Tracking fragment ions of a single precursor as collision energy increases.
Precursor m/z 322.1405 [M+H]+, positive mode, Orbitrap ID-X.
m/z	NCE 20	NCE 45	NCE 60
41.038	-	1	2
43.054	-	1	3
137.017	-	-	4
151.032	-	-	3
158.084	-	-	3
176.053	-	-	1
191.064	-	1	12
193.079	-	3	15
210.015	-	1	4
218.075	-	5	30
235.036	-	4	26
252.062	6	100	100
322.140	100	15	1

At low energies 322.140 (C16H24N3S2+) dominates the spectrum; 252.062 (C11H14N3S2+) does so at high energies.
{"formula": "C16H23N3S2", "smiles": "c12nc(SCCC(C)C)nc(N)c1c1c(s2)CC(C)CC1", "name": "2-(isopentylsulfanyl)-7-methyl-5,6,7,8-tetrahydro[1]benzothieno[2,3-d]pyrimidin-4-ylamine"}
